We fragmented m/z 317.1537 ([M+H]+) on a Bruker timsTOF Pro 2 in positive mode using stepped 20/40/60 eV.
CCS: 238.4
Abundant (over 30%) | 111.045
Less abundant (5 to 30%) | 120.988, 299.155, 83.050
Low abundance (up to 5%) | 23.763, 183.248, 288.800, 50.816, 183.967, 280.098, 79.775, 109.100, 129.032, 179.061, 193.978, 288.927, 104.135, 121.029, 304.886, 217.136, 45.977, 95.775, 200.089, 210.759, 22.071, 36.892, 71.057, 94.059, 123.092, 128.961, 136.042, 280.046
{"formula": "C14H24N2O4S", "groups": "alcohol; secondary amine; sulfonamide; piperidine; furan", "smiles": "CCC1CN(S(C)(=O)=O)CCC1NCc1ccc(CO)o1", "name": "(5-{[(3-ethyl-1-methanesulfonylpiperidin-4-yl)amino]methyl}furan-2-yl)methanol"}
